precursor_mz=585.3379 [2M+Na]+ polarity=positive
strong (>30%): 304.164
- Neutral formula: C14H23N3O3
- MS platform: Bruker timsTOF Pro 2
- Energy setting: 40 eV
- CCS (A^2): 256.6
